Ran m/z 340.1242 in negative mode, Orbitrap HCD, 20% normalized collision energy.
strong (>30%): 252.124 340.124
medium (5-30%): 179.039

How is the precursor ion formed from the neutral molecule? [M-H]-
Precursor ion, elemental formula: C17H18N5OS-
Which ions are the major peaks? 179.039 C7H7N4S-
Determine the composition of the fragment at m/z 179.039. C7H7N4S-
Which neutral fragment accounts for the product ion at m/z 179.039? C10H11NO
Molecular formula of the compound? C17H19N5OS
Equivalents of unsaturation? 11
Identify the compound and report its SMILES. Cc1ccc(NC(=O)C(C)Sc2nc3nc(C)cc(C)n3n2)cc1
